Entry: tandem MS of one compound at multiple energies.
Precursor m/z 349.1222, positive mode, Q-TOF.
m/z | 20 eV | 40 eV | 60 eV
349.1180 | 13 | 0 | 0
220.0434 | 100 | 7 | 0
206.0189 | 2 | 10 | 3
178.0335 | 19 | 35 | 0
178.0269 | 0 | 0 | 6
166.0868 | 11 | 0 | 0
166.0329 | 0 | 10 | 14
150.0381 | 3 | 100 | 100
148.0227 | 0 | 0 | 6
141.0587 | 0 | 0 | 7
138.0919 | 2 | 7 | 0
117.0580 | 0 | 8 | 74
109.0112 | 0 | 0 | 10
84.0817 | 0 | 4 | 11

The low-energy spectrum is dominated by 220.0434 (C11H10NO2S+), the high-energy spectrum by 150.0381 (C8H8NS+).
Question: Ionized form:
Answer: [M+H]+
Question: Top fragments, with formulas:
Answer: 220.0434 C11H10NO2S+; 178.0335 C9H8NOS+; 166.0868 C9H12NO2+; 166.0329 C8H8NOS+; 150.0381 C8H8NS+; 117.0580 C8H7N+; 84.0817 C5H10N+
Question: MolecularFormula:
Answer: C17H20N2O4S
Question: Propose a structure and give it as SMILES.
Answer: c1ccc2c(c1)N(CCC(=O)N1CCCCC1C(=O)O)C(=O)CS2
Question: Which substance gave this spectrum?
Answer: 1-[3-(3-oxo-3,4-dihydro-2H-1,4-benzothiazin-4-yl)propanoyl]piperidine-2-carboxylic acid
